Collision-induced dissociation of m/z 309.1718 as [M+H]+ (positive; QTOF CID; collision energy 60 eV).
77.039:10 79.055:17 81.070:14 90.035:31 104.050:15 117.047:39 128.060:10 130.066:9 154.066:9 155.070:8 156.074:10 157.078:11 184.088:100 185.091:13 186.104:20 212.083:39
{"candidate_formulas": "C15H21FN4O2 (-1.1 ppm), C18H20N4O (+2.6 ppm), C16H25N2O2P (-2.7 ppm), C8H18F2N10O (+3.9 ppm), C14H26ClFN2O2 (-7.0 ppm); 24 CHNOPSFCl formulas within 10 ppm", "formula": "C18H20N4O", "diagnostic_ions": "77.039 = phenyl", "groups": "amide; benzene ring; piperidine; pyrrolidine", "smiles": "O=C(c1ccc(-c2nc(C3CC3)n[nH]2)cc1)N1CC2CCC1C2"}
